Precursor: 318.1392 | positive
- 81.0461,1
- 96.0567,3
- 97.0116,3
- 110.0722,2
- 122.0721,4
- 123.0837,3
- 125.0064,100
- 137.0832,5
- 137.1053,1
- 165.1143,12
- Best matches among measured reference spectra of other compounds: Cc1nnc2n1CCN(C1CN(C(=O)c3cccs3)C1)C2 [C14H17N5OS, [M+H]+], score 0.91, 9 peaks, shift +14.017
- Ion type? [M+H]+
- Exact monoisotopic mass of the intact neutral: 317.1310
- Neutral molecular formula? C15H19N5OS
- Precursor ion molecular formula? C15H20N5OS+
- Fragmentation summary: 165.1143 C8H13N4+, 137.0832 C6H9N4+, 125.0064 C6H5OS+, 122.0721 C6H8N3+
- Identify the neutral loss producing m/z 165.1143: C7H7NOS
- Top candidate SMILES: Cc1ccc(C(=O)N2CC(N3CCn4c(C)nnc4C3)C2)s1
- Instrument: Bruker timsTOF Pro 2
- Collision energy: 40 eV
- CCS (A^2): 174.7
